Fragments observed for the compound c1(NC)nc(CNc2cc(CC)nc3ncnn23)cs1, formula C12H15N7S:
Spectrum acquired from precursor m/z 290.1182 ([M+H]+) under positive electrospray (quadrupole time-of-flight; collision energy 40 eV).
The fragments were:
SHORT: [73.0111; 122.0717; 149.0706]
MEDIUM: [70.9956; 86.0065; 100.0220; 123.0672]
TALL: [83.0609; 127.0328; 164.0935]
CCS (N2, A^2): 169.1
